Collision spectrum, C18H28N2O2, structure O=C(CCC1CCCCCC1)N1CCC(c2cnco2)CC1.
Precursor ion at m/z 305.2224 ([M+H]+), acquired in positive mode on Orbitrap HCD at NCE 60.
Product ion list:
55.054 / 93
67.054 / 77
69.070 / 39
79.054 / 39
81.070 / 38
82.065 / 31
84.081 / 41
91.054 / 19
93.070 / 47
107.085 / 23
108.081 / 81
153.102 / 100
